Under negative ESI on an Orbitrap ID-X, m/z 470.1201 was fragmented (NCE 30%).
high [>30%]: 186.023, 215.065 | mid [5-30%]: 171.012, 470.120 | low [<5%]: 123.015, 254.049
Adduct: [M-H]-
Formula: C23H25N3O4S2
Fragments: 215.065 C12H11N2S-, 186.023 C7H8NO3S-, 171.012 C7H7O3S-
Smiles: COc1ccc(S(=O)(=O)NCCCC(=O)Nc2ccc(Sc3ccc(N)cc3)cc2)cc1
Name: BI-6C9
